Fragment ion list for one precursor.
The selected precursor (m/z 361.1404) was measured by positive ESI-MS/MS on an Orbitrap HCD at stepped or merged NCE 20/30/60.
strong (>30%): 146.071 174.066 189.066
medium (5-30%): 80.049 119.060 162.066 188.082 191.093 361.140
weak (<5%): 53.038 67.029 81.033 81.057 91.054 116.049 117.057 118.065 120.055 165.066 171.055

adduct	[M+H]+
formula	C19H16N6O2
smiles	n12[nH]ccc1nc1c(c2=O)CN(C(=O)c2cc(-c3ccccc3)n[nH]2)CC1
